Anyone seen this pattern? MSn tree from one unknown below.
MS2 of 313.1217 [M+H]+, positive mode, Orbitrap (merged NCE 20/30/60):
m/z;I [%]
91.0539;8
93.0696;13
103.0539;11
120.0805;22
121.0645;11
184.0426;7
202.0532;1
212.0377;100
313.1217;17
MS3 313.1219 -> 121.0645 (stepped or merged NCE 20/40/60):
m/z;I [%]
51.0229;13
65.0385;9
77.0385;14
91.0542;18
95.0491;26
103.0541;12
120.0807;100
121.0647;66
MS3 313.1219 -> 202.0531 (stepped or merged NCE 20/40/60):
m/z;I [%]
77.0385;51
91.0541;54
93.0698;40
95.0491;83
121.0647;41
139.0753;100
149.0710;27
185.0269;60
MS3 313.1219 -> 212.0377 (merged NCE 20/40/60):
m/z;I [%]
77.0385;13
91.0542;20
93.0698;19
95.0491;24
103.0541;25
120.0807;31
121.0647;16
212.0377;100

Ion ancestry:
C14H21N2O4S+ -(C5H11NO)-> C9H10NO3S+
{"formula": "C14H20N2O4S", "smiles": "Cc1cc(S(N)(=O)=O)cc(C(=O)NCC2CCCO2)c1C"}
